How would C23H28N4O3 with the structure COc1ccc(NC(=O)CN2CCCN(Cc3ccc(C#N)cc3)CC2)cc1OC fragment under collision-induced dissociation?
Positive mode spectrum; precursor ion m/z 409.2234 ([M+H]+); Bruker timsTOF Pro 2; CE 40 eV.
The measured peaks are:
small peaks [below 5%]:
70.0661; 113.1079; 157.0766; 213.1268; 409.2250
mid-size peaks [5-30%]:
82.0661; 84.0819; 96.0818; 98.0973; 145.0769; 159.0924; 166.0872; 171.0925; 173.1083; 183.0926; 185.1082; 197.1079; 200.1191
big peaks [above 30% of base peak]:
116.0504; 228.1504
Ion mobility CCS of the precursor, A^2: 200.8
